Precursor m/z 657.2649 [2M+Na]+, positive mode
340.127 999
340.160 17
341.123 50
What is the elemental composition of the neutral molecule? C16H19N3O4. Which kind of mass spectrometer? Bruker timsTOF Pro 2. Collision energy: 40 eV. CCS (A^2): 268.6.
